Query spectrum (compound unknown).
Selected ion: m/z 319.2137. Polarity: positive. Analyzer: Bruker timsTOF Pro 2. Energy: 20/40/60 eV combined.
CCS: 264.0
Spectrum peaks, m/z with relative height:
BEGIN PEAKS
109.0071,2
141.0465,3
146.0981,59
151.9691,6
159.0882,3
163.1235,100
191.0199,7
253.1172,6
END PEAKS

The [M+H]+ assignment implies a neutral mass of 319.2137 - 1.0073 = 318.2064 Da.
Accurate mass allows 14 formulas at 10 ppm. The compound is C17H26N4O2 (+2.7 ppm, 7 rings plus double bonds).
Key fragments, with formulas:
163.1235 C10H15N2+, loss of C7H12N2O2
146.0981 C10H12N+, loss of C7H15N3O2
Confirmed: CC(C)C(=O)NCCNC(=O)N1CCC(Nc2ccccc2)C1 (C17H26N4O2).
